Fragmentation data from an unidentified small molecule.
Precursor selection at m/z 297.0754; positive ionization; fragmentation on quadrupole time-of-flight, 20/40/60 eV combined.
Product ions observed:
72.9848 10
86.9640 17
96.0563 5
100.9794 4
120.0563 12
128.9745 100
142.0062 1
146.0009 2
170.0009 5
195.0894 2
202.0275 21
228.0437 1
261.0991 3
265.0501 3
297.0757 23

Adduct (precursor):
[M+H]+
Mass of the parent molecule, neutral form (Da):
296.0676
Best-matching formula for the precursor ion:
C12H14ClN4O3+
Major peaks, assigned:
202.0275 C8H9ClNO3+, 128.9745 C5H2ClO2+, 120.0563 C6H6N3+
Annotate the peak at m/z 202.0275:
C8H9ClNO3+
What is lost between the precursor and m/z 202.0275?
C4H5N3
Identify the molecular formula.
C12H13ClN4O3
Calc. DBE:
8
Functional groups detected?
amide; methoxy; pyrrolidine; furan; aryl chloride
Known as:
5-[(2S,4R)-1-(2-chlorofuran-3-carbonyl)-4-methoxypyrrolidin-2-yl]-1H-1,2,4-triazole
Assigned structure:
COC1CC(c2ncn[nH]2)N(C(=O)c2ccoc2Cl)C1
